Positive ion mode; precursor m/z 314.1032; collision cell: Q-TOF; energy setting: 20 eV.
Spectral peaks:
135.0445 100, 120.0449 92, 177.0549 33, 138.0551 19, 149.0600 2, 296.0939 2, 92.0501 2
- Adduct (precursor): [M+H]+
- From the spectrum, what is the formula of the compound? C17H15NO5
- Which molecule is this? 2-[3-(1,3-dioxaindan-5-yl)propanamido]benzoic acid
- Output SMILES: O=C(CCc1ccc2c(c1)OCO2)Nc1ccccc1C(=O)O
